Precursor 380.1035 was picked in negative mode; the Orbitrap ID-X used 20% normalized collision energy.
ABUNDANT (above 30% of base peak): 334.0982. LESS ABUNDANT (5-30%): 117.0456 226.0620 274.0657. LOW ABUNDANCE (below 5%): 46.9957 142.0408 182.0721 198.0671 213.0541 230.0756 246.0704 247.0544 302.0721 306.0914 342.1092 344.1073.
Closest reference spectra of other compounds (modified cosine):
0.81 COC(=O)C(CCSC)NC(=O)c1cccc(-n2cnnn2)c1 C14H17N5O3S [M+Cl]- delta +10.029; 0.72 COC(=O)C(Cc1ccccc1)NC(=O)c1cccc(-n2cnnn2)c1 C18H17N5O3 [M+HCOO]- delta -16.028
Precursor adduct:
[M+HCOO]-
What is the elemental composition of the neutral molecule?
C14H17N5O3S
Peak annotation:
334.0982 C14H16N5O3S-; 302.0721 C13H12N5O2S-; 46.9957 CH3S-
Suggested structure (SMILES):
COC(=O)C(CCSC)NC(=O)c1ccc(-n2cnnn2)cc1
